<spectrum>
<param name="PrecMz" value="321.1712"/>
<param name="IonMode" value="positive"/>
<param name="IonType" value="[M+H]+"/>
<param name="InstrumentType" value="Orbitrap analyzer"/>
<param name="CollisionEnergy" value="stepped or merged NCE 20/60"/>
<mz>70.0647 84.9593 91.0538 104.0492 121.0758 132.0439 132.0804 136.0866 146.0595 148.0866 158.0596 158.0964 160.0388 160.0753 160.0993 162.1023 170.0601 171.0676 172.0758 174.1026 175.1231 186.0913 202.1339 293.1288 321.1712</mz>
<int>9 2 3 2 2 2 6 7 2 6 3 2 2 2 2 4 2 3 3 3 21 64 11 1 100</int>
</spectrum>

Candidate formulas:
C19H20N4O (+0.7 ppm), C11H21F5N4O (+1.2 ppm), C16H29FOS2 (-1.4 ppm); 14 CHNOPSFCl formulas within 5 ppm
Deduce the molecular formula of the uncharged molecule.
C19H20N4O
Main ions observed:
202.1339 C12H16N3+; 186.0913 C12H12NO+; 175.1231 C11H15N2+
Structure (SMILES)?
c1cccc2oc(C3CCCN(c4ncnc5c4CCC5)C3)nc12
